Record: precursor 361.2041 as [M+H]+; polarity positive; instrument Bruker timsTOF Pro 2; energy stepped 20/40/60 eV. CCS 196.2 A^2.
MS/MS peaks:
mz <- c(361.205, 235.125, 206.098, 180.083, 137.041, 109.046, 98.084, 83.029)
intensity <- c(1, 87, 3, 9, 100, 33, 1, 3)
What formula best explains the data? C19H25FN4O2
Annotated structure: CC(C)Cc1noc(CN2CCN(C(=O)c3ccc(C)c(F)c3)CC2)n1
